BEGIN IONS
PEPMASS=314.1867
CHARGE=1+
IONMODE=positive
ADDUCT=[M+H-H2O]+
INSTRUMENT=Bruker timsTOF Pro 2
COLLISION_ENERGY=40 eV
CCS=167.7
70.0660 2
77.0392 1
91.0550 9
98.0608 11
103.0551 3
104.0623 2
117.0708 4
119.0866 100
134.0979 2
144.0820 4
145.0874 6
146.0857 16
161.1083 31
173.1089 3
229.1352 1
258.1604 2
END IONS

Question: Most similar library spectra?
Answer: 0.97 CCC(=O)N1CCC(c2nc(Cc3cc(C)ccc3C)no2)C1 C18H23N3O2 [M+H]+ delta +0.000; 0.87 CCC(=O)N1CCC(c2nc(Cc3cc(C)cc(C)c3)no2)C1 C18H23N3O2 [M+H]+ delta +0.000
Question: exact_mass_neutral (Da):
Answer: 331.1896
Question: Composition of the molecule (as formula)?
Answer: C18H25N3O3
Question: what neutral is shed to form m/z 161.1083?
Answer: C8H11NO2
Question: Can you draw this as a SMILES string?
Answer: C1NC(C(=O)NC2CC(N(CC)CC(=O)O)C2)Cc2ccccc21
